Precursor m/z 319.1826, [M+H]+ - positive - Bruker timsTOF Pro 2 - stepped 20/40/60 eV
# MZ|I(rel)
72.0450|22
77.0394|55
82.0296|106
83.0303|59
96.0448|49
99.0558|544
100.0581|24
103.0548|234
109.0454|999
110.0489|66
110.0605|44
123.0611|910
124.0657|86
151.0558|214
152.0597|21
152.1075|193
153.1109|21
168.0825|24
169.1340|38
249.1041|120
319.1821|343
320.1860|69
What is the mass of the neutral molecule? 318.1744. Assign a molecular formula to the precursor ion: C18H24FN2O2+. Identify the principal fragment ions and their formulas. 249.1041 C13H14FN2O2+, 169.1340 C9H17N2O+, 152.1075 C9H14NO+, 151.0558 C9H8FO+, 123.0611 C8H8F+, 110.0605 C6H8NO+, 109.0454 C7H6F+, 99.0558 C4H7N2O+. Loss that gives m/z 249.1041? C5H10. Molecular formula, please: C18H23FN2O2. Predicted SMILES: c1(C(CC)CC)cc(CNC(=O)CCc2ccc(F)cc2)on1.
